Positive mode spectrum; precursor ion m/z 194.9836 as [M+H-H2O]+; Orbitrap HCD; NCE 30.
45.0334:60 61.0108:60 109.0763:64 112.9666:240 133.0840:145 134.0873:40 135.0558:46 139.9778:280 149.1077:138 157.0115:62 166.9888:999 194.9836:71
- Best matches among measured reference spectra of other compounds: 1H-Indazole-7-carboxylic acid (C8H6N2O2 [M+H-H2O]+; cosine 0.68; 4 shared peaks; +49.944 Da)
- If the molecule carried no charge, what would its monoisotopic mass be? 211.9867
- Which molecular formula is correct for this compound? C5H3F3N2O2S
- Which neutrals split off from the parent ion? CO (carbon monoxide) to 166.9888
- Predicted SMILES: Nc1nc(C(=O)O)c(C(F)(F)F)s1
